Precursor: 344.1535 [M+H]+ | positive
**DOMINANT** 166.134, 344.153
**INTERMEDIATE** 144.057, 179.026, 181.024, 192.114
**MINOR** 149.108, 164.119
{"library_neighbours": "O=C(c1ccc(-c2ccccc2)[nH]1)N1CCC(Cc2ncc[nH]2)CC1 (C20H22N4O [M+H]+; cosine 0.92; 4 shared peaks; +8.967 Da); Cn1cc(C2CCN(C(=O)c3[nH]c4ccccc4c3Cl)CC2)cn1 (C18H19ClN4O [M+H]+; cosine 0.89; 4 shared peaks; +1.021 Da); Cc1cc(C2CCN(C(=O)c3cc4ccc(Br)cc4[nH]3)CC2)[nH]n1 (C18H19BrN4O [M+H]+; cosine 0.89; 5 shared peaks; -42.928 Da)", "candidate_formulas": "C13H26FNO6S (-0.8 ppm), C14H19F2N5O3 (+1.8 ppm), C19H22ClN3O (+3.2 ppm), C10H26N5O4PS (+5.6 ppm), C9H19F6N5O2 (+5.6 ppm); 50 CHNOPSFCl formulas within 10 ppm", "formula": "C19H22ClN3O", "precursor_ion": "C19H23ClN3O+", "smiles": "Cn1cc(CC2CCN(C(=O)C3CC3c3ccc(Cl)cc3)C2)cn1", "name": "4-({1-[2-(4-chlorophenyl)cyclopropanecarbonyl]pyrrolidin-3-yl}methyl)-1-methyl-1H-pyrazole", "instrument": "Bruker timsTOF Pro 2", "collision_energy": "20 eV", "ccs": "180.5"}
